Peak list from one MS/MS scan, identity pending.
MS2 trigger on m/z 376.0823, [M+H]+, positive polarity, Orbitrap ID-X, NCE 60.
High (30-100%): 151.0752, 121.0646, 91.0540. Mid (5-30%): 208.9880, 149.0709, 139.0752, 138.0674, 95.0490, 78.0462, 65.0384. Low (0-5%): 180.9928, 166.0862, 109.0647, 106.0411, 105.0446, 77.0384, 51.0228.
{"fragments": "208.9880 C7H4F3O2S+, 151.0752 C9H11O2+, 139.0752 C8H11O2+, 121.0646 C8H9O+, 95.0490 C6H7O+, 91.0540 C7H7+, 78.0462 C6H6+, 65.0384 C5H5+", "formula": "C16H16F3NO4S", "rdbe": "8", "groups": "methoxy; benzene ring; trifluoromethyl", "smiles": "COc1ccc(CN[S+]([O-])c2ccc(OC(F)(F)F)cc2)c(OC)c1"}
